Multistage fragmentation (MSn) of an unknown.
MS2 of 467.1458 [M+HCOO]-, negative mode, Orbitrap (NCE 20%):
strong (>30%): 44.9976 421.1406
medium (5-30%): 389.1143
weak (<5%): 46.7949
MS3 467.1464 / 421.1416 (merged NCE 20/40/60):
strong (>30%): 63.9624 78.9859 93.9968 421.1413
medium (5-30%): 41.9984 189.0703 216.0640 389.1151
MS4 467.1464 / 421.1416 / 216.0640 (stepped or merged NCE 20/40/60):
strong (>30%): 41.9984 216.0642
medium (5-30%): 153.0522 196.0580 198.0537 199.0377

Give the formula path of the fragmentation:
C19H26F3N2O6S-, minus CH2O2 gives C18H24F3N2O4S-, minus C8H15NO3S gives C10H9F3NO-
Chemical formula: C18H25F3N2O4S. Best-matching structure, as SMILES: COC1(CNC(=O)CCc2ccc(C(F)(F)F)cc2)CCN(S(C)(=O)=O)CC1.
